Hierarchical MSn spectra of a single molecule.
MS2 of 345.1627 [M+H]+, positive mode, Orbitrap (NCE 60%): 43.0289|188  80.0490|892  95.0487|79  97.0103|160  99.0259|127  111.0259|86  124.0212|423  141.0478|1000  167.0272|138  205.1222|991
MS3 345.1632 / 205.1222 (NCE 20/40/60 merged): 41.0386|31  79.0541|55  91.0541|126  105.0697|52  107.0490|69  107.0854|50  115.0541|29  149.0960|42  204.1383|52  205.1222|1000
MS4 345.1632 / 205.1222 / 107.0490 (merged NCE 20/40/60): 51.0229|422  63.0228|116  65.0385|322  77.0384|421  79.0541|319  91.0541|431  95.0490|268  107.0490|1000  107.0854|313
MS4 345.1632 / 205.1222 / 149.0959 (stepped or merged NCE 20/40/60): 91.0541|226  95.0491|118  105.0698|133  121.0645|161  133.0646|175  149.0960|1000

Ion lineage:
C19H25N2O2S+, minus C6H8N2S gives C13H17O2+, minus C3H4O gives C10H13O+
{"formula": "C19H24N2O2S", "smiles": "Cc1ccsc1C=NNC(=O)c1cc(C(C)C)cc(C(C)C)c1O"}
